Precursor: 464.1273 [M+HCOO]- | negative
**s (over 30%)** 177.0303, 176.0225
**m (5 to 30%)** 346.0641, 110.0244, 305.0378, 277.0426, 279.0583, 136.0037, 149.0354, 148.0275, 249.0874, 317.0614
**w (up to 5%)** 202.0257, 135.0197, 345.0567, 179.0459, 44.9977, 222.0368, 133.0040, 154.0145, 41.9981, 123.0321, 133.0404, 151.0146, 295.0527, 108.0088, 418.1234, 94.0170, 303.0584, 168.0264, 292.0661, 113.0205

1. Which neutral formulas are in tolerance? C20H19F2N3O5 (-0.4 ppm), C16H15F6N7 (-0.5 ppm), C10H17F4N9O5 (+0.5 ppm), C18H28Cl2N3O2P (-1.2 ppm), C14H24ClF6NO4 (-1.7 ppm); 96 CHNOPSFCl formulas within 5 ppm
2. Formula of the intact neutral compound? C20H19F2N3O5
3. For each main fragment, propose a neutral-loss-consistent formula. 346.0641 C16H10F2N3O4-; 305.0378 C14H7F2N2O4-; 279.0583 C13H9F2N2O3-; 277.0426 C13H7F2N2O3-; 177.0303 C8H5N2O3-; 149.0354 C7H5N2O2-; 136.0037 C6H2NO3-; 110.0244 C5H4NO2-
4. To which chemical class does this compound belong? Organoheterocyclic compounds > Pyridines and derivatives > Pyridinecarboxylic acids and derivatives
5. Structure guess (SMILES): CC1CCOC2Cn3cc(C(=O)NCc4ccc(F)cc4F)c(=O)c(O)c3C(=O)N12
6. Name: Dolutegravir
7. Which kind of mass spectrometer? Orbitrap ID-X
8. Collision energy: NCE 60
